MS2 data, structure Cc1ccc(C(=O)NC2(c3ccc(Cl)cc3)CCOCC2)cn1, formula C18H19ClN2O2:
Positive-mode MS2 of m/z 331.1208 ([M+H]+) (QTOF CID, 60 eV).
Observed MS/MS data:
137.072 100
137.015 6
125.016 6
120.045 10
110.061 11
94.066 91
92.050 86
78.035 12
